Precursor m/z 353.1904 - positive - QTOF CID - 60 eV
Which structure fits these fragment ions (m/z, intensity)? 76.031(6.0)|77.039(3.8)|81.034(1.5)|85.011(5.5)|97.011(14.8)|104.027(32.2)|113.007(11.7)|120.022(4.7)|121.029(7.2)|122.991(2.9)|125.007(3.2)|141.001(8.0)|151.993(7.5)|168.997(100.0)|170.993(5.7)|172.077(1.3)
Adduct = [M+H]+
Formula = C18H28N2O3S
Smiles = c1(C(=O)N2CCN(CCC(C)C)CC2)ccccc1S(=O)(=O)CC
Name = 1-[2-(ethanesulfonyl)benzoyl]-4-(3-methylbutyl)piperazine
